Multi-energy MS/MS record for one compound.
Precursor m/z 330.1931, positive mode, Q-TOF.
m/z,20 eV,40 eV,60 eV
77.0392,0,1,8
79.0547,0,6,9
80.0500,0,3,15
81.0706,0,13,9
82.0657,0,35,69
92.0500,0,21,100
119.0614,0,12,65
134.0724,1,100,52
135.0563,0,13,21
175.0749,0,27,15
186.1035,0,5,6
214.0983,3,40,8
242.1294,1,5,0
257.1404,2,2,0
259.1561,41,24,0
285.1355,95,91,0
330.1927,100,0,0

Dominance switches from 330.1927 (C17H24N5O2+) to 92.0500 (C6H6N+) across the collision energy range.
{"adduct": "[M+H]+", "fragments": "285.1355 C15H17N4O2+; 259.1561 C14H19N4O+; 214.0983 C12H12N3O+; 135.0563 C7H7N2O+; 134.0724 C7H8N3+; 119.0614 C7H7N2+; 92.0500 C6H6N+; 82.0657 C5H8N+", "formula": "C17H23N5O2", "smiles": "CCNC(=O)N1CCC(Cc2nc(-c3cccc(C)n3)no2)CC1"}
